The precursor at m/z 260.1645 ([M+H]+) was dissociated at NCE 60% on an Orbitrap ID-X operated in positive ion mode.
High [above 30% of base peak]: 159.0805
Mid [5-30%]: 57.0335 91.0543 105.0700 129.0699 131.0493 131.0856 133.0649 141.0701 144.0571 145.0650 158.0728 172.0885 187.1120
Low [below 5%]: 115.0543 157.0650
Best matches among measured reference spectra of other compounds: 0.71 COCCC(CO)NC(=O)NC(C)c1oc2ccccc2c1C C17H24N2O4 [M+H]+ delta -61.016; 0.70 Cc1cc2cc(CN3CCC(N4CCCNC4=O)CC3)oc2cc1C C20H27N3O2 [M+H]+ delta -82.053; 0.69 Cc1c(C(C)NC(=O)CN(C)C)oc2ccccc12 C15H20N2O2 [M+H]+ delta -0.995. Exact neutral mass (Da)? 259.1572. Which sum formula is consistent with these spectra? C16H21NO2. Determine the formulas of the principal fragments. 187.1120 C13H15O+, 172.0885 C12H12O+, 159.0805 C11H11O+, 158.0728 C11H10O+, 133.0649 C9H9O+. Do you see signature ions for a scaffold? 91.0543 = benzyl/tropylium. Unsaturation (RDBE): 7. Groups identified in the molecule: amide; benzene ring. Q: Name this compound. Ramelteon. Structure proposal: c12c(ccc3c1C(CCNC(=O)CC)CC3)OCC2.
